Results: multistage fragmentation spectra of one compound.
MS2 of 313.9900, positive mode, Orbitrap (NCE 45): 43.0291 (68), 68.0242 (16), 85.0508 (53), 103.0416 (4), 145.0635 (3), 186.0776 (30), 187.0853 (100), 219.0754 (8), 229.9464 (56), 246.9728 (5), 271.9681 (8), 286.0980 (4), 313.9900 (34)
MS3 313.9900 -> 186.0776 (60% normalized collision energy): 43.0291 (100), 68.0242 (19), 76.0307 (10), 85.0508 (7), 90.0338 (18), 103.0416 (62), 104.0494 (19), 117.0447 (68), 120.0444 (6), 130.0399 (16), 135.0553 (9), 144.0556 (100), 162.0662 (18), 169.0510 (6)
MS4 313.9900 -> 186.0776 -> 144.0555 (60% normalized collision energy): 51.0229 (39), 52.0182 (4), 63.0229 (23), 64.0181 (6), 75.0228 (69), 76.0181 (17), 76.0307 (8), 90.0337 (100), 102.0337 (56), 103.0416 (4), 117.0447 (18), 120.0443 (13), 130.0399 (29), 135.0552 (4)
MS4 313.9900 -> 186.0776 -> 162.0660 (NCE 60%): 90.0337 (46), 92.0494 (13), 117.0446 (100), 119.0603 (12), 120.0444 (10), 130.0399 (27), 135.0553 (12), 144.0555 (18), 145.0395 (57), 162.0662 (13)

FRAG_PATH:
C9H9IN5+ -(HI)-> C9H8N5+ -(CH2N2)-> C8H6N3+
- Note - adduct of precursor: [M+H]+
- Identify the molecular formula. C9H8IN5
- Structural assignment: Nc1nc(N)nc(-c2ccc(I)cc2)n1
